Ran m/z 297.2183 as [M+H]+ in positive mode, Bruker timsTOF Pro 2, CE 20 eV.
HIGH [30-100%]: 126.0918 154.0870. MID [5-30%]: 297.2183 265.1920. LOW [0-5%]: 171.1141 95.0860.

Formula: C16H28N2O3
Groups: amide; lactam; methoxy
Smiles: CCC(C(=O)NC1CC(C)(OC)C1(C)C)N1CCCC1=O
